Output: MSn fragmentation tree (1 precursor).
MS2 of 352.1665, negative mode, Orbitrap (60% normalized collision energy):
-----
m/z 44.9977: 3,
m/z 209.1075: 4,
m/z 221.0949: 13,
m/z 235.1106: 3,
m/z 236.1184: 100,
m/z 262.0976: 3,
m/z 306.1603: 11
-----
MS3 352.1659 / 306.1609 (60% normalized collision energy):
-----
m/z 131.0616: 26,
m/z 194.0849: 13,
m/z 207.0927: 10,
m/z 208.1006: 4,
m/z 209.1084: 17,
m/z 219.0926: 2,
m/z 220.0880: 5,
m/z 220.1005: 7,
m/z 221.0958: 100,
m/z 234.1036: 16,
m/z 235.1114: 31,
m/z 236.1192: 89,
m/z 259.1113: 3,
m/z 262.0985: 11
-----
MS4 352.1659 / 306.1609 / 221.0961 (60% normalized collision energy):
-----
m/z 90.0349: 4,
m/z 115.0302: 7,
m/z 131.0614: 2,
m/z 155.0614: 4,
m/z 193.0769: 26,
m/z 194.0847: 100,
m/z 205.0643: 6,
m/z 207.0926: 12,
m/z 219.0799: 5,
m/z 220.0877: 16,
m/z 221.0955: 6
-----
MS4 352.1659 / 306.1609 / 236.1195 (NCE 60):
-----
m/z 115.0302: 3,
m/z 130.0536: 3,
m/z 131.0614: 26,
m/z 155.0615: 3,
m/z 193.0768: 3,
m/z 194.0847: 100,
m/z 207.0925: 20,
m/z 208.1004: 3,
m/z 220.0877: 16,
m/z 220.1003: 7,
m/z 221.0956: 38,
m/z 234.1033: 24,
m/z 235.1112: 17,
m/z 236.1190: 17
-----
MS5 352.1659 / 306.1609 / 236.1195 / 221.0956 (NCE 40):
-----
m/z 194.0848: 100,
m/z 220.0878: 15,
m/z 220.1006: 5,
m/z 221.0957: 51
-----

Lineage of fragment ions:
C20H22N3O3-, minus CH2O2 gives C19H20N3O-, minus C4H6O gives C15H14N3-, minus CH3 gives C14H11N3-
Adduct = [M+HCOO]-
Formula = C19H21N3O
Smiles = CCCC(=O)Nc1cc(-c2nc3ccc(C)cc3[nH]2)ccc1C
Name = N-[2-METHYL-5-(6-METHYL-1H-1,3-BENZODIAZOL-2-YL)PHENYL]BUTANAMIDE
